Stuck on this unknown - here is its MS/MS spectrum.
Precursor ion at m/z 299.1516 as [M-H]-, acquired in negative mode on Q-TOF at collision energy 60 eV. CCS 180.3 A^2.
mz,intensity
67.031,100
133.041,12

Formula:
C16H20N4O2
Please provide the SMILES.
c1cc(NC(=O)CCn2cccn2)ccc1NC(=O)C(C)C
